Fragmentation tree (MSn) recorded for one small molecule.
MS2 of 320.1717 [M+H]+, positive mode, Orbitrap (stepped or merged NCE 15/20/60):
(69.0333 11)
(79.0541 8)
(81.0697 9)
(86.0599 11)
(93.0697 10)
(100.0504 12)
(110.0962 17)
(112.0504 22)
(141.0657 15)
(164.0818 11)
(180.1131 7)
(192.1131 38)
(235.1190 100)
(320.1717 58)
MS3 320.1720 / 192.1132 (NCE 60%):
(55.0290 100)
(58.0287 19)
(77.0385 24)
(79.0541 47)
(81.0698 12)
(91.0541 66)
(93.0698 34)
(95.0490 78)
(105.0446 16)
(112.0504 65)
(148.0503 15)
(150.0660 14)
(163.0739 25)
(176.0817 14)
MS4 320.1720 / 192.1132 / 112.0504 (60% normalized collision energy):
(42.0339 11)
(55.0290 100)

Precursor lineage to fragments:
C15H22N5O3+, minus C5H8N2O2 gives C10H14N3O+, minus C6H8 gives C4H6N3O+
1. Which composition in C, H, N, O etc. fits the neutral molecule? C15H21N5O3
2. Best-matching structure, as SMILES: Cn1c(C2C(C3CC3)CCN2C(=O)N2CCCC2=O)n[nH]c1=O
